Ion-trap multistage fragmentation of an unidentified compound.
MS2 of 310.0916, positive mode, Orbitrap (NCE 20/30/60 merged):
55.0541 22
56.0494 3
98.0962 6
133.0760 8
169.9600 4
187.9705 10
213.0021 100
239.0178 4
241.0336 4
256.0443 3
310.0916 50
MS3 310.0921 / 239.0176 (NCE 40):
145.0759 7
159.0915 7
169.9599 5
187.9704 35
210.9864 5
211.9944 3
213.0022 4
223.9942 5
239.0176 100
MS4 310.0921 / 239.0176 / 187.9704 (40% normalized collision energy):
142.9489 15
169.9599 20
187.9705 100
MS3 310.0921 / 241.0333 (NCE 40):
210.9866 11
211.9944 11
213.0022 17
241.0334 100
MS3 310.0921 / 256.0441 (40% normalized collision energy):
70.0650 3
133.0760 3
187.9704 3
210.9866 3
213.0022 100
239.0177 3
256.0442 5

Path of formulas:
C14H21BrN3+, minus C4H9N gives C10H12BrN2+
C14H21BrN3+, minus C4H7N gives C10H14BrN2+
C14H21BrN3+, minus C4H6 gives C10H15BrN3+
Adduct: [M+H]+
Formula: C14H20BrN3
Smiles: Cc1nc(N2CCN(CC3CC3)CC2)ccc1Br
Name: 1-(5-Bromo-6-methylpyridin-2-yl)-4-(cyclopropylmethyl)piperazine
